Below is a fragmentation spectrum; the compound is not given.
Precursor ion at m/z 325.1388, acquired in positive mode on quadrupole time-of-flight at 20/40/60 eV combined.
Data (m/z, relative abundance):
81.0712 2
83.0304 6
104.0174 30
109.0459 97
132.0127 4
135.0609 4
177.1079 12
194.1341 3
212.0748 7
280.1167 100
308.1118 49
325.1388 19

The [M+H]+ assignment implies a neutral mass of 325.1388 - 1.0073 = 324.1315 Da.
Tolerance 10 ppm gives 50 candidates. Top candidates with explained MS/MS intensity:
C13H22F2N2O3S -1.2 ppm, 94%
C11H16F4N6O -2.0 ppm, 97%
C16H21FN2O2S +2.3 ppm, 98%
C11H21F5N2OS +6.3 ppm, 95%
C9H18F2N8OS +7.1 ppm, 97%
Given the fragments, C16H21FN2O2S is the most plausible formula (+2.3 ppm; RDBE 7).
Taking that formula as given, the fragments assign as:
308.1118 C16H19FNO2S+, loss of ammonia (H3N)
280.1167 C15H19FNOS+, loss of formamide (or NH3 + CO) (CH3NO)
212.0748 C10H14NO2S+, loss of C6H8FN
177.1079 C12H14F+, loss of C4H8N2O2S
135.0609 C9H8F+, loss of C7H14N2O2S
132.0127 C4H6NO2S+, loss of C12H16FN
109.0459 C7H6F+, loss of C9H16N2O2S; fluorobenzyl
104.0174 C3H6NOS+, loss of C13H16FNO
Proposed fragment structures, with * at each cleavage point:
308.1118 *C(=O)CSCC(=O)NCC1(c2ccc(F)cc2)CCCC1
280.1167 *CSCC(=O)NCC1(c2ccc(F)cc2)CCCC1
212.0748 *C(=O)CSCC(=O)NCC1(*)CCCC1
177.1079 *CC1(c2ccc(F)cc2)CCCC1
This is 2-[(carbamoylmethyl)sulfanyl]-N-{[1-(4-fluorophenyl)cyclopentyl]methyl}acetamide (C16H21FN2O2S): NC(=O)CSCC(=O)NCC1(c2ccc(F)cc2)CCCC1
